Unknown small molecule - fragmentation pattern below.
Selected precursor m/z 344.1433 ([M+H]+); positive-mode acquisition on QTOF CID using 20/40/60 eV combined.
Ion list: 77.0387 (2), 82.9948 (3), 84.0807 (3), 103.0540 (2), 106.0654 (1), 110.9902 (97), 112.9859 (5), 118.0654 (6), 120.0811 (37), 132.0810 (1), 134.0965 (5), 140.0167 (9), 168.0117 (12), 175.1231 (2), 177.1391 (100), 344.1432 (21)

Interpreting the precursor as [M+H]+ gives M = 344.1433 - 1.0073, i.e. 343.1360 Da.
Candidates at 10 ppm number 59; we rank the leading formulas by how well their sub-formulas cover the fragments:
C15H22FN3O3S -1.7 ppm, 100%
C18H21N3O2S +1.7 ppm, 98%
C11H18FN9OS +6.2 ppm, 96%
C9H23FN7O2PS +1.4 ppm, 93%
C13H21F4N3OS +5.5 ppm, 93%
Parsimony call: C18H21N3O2S (+1.7 ppm, RDBE 10) beats C15H22FN3O3S, which covers the fragments equally but needs more heteroatom kinds.
Observed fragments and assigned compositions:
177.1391 C11H17N2+, loss of C7H5NO2S
168.0117 C7H6NO2S+, loss of C11H16N2
140.0167 C6H6NOS+, loss of C12H16N2O
134.0965 C9H12N+, loss of C9H10N2O2S
120.0811 C8H10N+, loss of C10H12N2O2S
118.0654 C8H8N+, loss of C10H14N2O2S
110.9902 C5H3OS+, loss of C13H19N3O
Assign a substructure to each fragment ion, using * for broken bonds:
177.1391 *N1CCN(c2ccccc2)C(C)C1
168.0117 *C(=O)CNC(=O)c1cccs1
140.0167 *CNC(=O)c1cccs1
110.9902 *C(=O)c1cccs1
Candidate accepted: CC1CN(C(=O)CNC(=O)c2cccs2)CCN1c1ccccc1, C18H21N3O2S.
